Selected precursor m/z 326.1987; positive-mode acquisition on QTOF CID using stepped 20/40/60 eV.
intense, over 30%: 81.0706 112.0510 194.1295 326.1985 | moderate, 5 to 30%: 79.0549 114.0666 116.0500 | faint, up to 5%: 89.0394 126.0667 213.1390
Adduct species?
[M+H]+
Exact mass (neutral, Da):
325.1903
Fragment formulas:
194.1295 C10H16N3O+; 126.0667 C5H8N3O+; 116.0500 C8H6N+; 114.0666 C4H8N3O+; 112.0510 C4H6N3O+; 81.0706 C6H9+; 79.0549 C6H7+
Elemental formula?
C18H23N5O
What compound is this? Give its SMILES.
c1(=O)[nH]nc(CC2CCCCC2NCc2ccc(C#N)cc2)n1C
